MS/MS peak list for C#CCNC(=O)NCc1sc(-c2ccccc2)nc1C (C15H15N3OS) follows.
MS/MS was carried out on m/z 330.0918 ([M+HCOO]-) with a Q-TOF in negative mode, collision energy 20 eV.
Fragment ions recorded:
284.0872 100
109.0410 52
250.0985 40
97.0416 33
223.0876 11
187.0455 11
258.0724 9
174.0389 9
188.0559 8
186.0375 4
Collision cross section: 185.1
